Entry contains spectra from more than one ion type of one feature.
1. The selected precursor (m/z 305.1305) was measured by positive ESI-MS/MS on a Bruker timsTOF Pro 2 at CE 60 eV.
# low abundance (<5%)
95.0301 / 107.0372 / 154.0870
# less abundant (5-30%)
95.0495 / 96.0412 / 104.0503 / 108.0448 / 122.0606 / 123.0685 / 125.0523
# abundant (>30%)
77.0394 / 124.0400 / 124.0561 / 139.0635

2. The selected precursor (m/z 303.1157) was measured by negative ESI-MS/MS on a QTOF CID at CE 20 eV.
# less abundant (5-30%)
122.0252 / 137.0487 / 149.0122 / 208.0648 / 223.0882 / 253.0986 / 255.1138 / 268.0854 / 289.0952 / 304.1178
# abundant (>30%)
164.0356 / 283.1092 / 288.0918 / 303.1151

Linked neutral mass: 304.1232 from 305.1305 as [M+H]+; 304.1230 from 303.1157 as [M-H]-
Chemical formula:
C16H17FN2O3
Which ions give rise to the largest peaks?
from the [M-H]- precursor, 288.0918 C15H13FN2O3-; 283.1092 C16H15N2O3-; 268.0854 C15H12N2O3-; 223.0882 C14H11N2O-; 164.0356 C8H6NO3-
Top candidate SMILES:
c1cccc(NCC(=O)Nc2ccc(OC)cc2OC)c1F
